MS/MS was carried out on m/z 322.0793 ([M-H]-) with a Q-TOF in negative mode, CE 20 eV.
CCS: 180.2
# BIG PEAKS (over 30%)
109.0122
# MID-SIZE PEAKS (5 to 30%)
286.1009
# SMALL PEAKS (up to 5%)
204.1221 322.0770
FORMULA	C15H18ClN3OS
SMILES	Cc1cn2c(n1)CCC(NC(=O)CCc1ccc(Cl)s1)C2
